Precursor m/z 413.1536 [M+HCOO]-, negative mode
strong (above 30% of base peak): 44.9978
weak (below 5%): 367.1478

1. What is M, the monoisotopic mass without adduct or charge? 368.1548
2. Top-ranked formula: C18H22F2N2O4
3. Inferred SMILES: COc1ccc(C(=O)N2CCC(NC(=O)C3CC3)CC2)cc1OC(F)F
4. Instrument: Orbitrap ID-X
5. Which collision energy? NCE 15%
